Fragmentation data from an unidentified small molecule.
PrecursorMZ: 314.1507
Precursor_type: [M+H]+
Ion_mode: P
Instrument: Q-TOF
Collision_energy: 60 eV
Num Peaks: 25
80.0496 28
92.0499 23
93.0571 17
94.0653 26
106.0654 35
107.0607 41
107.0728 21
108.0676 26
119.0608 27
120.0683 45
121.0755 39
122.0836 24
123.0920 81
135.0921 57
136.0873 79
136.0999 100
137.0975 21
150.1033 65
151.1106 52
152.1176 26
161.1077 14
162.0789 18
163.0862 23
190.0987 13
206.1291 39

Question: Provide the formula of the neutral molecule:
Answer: C17H19N3O3
Question: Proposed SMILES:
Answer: CN(C)c1cc(CNC(=O)C2COc3ccccc3O2)ccn1
